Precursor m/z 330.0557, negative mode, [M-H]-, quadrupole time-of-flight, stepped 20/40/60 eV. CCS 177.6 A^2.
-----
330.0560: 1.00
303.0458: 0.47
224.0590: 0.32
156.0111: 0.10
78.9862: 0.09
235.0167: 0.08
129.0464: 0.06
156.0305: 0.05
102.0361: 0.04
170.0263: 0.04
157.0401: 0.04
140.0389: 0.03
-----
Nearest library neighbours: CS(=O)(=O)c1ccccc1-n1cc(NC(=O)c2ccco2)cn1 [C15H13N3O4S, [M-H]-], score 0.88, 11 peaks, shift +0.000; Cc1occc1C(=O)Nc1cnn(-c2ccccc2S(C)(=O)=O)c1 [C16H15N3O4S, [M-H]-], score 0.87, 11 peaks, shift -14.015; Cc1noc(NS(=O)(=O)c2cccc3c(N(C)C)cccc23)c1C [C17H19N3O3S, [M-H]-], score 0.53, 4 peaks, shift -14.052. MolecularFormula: C15H13N3O4S. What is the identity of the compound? N-[1-(2-methanesulfonylphenyl)-1H-pyrazol-4-yl]furan-3-carboxamide. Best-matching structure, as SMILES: CS(=O)(=O)c1ccccc1-n1cc(NC(=O)c2ccoc2)cn1.
